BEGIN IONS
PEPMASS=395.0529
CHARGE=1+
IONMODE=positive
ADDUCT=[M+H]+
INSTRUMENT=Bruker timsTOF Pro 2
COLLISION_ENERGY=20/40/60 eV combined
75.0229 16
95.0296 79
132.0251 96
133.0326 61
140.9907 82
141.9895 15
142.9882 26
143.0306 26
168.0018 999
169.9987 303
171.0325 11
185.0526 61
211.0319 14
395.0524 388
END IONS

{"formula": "C17H10ClF3N4O2", "name": "2-chloro-3-[({5-[3-(difluoromethoxy)phenyl]-1,3,4-oxadiazol-2-yl}amino)methyl]-6-fluorobenzonitrile", "smiles": "c1(NCc2ccc(F)c(C#N)c2Cl)nnc(-c2cccc(OC(F)F)c2)o1"}
